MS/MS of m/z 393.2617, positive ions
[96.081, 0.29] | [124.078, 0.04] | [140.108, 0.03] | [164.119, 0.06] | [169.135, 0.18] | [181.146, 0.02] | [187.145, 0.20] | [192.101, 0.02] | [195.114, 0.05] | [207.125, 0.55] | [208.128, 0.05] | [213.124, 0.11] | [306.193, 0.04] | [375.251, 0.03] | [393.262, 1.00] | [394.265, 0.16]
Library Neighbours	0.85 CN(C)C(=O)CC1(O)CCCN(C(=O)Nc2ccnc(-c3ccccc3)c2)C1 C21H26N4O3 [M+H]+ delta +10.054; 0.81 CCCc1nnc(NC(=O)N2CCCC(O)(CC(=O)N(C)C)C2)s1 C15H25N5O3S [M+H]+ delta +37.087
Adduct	[M+H]+
Neutral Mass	392.2536
Formula	C19H32N6O3
Smiles	CC(C)c1nnc2n1CC(NC(=O)N1CCCC(O)(CC(=O)N(C)C)C1)CC2
Instrument	Bruker timsTOF Pro 2
Collision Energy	20/40/60 eV combined
Ccs	192.1
